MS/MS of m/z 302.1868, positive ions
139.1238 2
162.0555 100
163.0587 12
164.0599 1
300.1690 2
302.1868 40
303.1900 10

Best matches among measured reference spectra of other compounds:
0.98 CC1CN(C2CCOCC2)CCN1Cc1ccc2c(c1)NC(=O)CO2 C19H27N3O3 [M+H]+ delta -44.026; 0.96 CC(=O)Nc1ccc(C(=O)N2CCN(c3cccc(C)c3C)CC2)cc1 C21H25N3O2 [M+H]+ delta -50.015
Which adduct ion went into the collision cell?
[M+H]+
Best-fit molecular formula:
C17H23N3O2
Sum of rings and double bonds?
8
List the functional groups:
tertiary amine, benzene ring, pyrrolidine
What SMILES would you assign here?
CN1CCC2(CCN(Cc3ccc4c(c3)oc(=O)n4C)C2)C1
MS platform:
Bruker timsTOF Pro 2
Collision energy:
20 eV
CCS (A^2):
178.3
